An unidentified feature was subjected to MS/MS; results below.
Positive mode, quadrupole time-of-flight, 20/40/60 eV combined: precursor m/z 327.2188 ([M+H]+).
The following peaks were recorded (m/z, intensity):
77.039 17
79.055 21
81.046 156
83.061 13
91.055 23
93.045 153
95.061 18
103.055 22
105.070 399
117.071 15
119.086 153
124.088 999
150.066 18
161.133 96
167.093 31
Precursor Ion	C19H27N4O+
Formula	C19H26N4O
Rdbe	9
Groups	urea; benzene ring
Smiles	Cc1ccccc1C(NC(=O)N(C)Cc1cnccn1)C(C)(C)C
